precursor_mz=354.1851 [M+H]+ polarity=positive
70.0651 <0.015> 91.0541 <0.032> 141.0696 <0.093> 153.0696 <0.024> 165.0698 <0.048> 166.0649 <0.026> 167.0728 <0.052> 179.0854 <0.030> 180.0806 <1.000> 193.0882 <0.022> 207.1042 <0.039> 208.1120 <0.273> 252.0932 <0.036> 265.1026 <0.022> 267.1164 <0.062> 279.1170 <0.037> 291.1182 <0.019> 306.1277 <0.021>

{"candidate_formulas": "C25H23NO (-0.4 ppm), C17H27N3O3S (+1.4 ppm), C15H32NO4PS (-3.2 ppm), C16H32ClNO3S (-3.7 ppm), C18H20FN7 (+4.0 ppm); 23 CHNOPSFCl formulas within 5 ppm", "formula": "C25H23NO", "fragments": "279.1170 C22H15+; 267.1164 C21H15+; 208.1120 C15H14N+; 207.1042 C15H13N+; 180.0806 C13H10N+; 167.0728 C12H9N+; 165.0698 C13H9+; 141.0696 C11H9+", "groups": "alcohol; secondary amine; benzene ring; pyrrolidine", "smiles": "OC(c1ccc2ccccc2c1)(c1ccc2ccccc2c1)C1CCCN1", "name": "(R)-DI-2-NAPHTHYLPROLINOL", "instrument": "Orbitrap ID-X", "collision_energy": "60% (normalized)"}
